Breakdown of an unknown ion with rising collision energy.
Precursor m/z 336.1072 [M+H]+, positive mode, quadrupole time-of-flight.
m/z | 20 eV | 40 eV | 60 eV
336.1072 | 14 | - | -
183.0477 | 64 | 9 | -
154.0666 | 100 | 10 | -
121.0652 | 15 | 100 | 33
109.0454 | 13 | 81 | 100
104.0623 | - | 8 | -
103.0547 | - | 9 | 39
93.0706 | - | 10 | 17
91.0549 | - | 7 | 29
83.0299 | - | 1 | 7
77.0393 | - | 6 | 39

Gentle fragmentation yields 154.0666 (C8H9FNO+) as the main ion, while stronger fragmentation makes 109.0454 (C7H6F+) the main ion.
fragments	183.0477 C9H11O2S+; 154.0666 C8H9FNO+; 121.0652 C8H9O+; 109.0454 C7H6F+; 103.0547 C8H7+
formula	C17H18FNO3S
smiles	CC(NC(=O)Cc1cccc(F)c1)c1ccc(S(C)(=O)=O)cc1
name	2-(3-fluorophenyl)-N-[1-(4-methanesulfonylphenyl)ethyl]acetamide
